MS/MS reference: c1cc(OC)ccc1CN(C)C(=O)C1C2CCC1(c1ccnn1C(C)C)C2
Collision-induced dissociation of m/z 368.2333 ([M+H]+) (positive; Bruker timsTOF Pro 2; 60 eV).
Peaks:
(77.0392 9)
(78.0468 5)
(91.0547 8)
(106.0417 2)
(121.0651 100)
(133.0767 6)
Collision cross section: 192.4
